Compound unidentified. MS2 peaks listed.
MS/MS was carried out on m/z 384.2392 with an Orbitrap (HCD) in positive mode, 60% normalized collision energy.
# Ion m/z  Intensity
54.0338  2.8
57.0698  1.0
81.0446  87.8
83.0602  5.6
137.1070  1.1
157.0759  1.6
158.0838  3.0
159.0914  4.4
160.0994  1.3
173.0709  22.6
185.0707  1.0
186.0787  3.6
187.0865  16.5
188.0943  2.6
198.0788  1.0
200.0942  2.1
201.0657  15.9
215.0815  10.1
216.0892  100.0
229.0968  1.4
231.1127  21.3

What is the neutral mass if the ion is [M+H]+? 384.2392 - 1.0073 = 383.2319 Da.
Even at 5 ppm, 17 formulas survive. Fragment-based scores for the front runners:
C21H29N5O2 -0.5 ppm, 100%
C16H30ClN9 +1.7 ppm, 99%
C16H32F3N5S -2.9 ppm, 76%
C18H30FN5O3 -3.5 ppm, 70%
Result: C21H29N5O2 explains the most MS/MS signal at -0.5 ppm, RDBE 10.
Fragment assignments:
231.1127 C13H15N2O2+, loss of C8H15N3
215.0815 C12H11N2O2+, loss of C9H19N3
187.0865 C11H11N2O+, loss of C10H19N3O
186.0787 C11H10N2O+, loss of C10H20N3O
83.0602 C4H7N2+, loss of C17H23N3O2
81.0446 C4H5N2+, loss of C17H25N3O2
Substructures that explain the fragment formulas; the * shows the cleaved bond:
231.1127 *C(c1cc(OC)cc(OC)c1)c1nccn1C
83.0602 *c1nccn1C
81.0446 *c1nccn1C
Verdict: COc1cc(OC)cc(C(NCc2cnn(C(C)(C)C)c2)c2nccn2C)c1 (formula C21H29N5O2).
Isomers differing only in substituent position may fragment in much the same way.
